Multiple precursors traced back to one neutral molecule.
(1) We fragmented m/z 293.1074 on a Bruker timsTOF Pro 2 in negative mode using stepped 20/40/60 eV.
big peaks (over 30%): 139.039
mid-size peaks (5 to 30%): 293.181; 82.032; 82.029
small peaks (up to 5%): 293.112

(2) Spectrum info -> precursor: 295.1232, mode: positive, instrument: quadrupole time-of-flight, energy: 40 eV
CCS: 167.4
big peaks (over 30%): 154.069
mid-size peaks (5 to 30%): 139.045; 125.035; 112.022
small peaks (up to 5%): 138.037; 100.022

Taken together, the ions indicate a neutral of 294.1147 from 293.1074 as [M-H]-, 294.1159 from 295.1232 as [M+H]+.
What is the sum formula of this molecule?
C13H18N4O2S
Which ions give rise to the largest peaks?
from the [M+H]+ precursor, 154.069 C8H12NS+, 139.045 C7H9NS+, 125.035 C5H5N2O2+
SMILES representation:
CCC(C)(NC(=O)Nc1cc(C)on1)c1nc(C)cs1
